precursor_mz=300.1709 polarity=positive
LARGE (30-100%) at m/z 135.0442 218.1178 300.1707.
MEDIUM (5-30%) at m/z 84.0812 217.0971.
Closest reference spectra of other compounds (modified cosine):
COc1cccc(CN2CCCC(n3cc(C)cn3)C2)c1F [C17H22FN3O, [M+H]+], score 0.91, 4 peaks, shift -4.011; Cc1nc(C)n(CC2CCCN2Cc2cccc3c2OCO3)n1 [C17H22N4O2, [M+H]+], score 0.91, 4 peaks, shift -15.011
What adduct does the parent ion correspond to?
[M+H]+
Which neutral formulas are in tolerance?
C17H21N3O2 (+0.8 ppm), C15H26NO3P (-4.7 ppm), C10H26N3O5P (+8.7 ppm); 23 CHNOPSFCl formulas within 10 ppm
Anyone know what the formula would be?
C17H21N3O2
Peak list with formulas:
218.1178 C13H16NO2+, 135.0442 C8H7O2+, 84.0812 C5H10N+
Are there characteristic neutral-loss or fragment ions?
84.0812 = tetrahydropyridinium (piperidine type)
What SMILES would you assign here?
Cc1cnn(C2CCCN(Cc3cccc4c3OCO4)C2)c1
Instrument:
Bruker timsTOF Pro 2
Which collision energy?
20 eV
CCS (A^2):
170.0
